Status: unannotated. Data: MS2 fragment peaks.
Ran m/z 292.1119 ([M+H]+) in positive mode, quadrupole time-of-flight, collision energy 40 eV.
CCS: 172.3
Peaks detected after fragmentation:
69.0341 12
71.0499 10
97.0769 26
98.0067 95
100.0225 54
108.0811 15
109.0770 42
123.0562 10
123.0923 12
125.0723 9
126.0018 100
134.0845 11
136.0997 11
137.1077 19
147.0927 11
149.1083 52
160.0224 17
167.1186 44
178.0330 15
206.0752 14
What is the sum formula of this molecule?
C14H17N3O2S
Inferred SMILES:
Cc1c(C2OCCC2C(=O)Nc2ccsc2)cnn1C
